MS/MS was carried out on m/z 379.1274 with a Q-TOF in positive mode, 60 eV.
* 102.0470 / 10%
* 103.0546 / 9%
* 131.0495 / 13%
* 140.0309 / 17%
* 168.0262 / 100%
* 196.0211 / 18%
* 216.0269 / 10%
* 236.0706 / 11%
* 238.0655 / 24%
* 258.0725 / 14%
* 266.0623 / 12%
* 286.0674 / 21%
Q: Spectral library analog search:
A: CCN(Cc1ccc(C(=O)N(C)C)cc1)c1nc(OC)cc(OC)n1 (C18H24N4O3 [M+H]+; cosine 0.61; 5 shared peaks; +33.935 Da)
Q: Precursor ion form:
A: [M+H]+
Q: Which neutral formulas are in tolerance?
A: C19H17F3N2O3 (+2.6 ppm), C13H27FO7S2 (+5.0 ppm), C21H24ClFOS (-5.1 ppm), C27H19Cl (+6.9 ppm), C9H21F3N8OS2 (-8.1 ppm); 137 CHNOPSFCl formulas within 10 ppm
Q: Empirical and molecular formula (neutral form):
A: C19H17F3N2O3
Q: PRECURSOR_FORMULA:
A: C19H18F3N2O3+
Q: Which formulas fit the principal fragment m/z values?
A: 286.0674 C16H10F2NO2+; 258.0725 C15H10F2NO+; 140.0309 C7H4F2N+
Q: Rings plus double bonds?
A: 11
Q: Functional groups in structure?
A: amide; phenol; tertiary amine; benzene ring; furan; trifluoromethyl
Q: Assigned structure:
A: CN(C)Cc1c(C(=O)Nc2ccc(O)c(C(F)(F)F)c2)oc2ccccc12
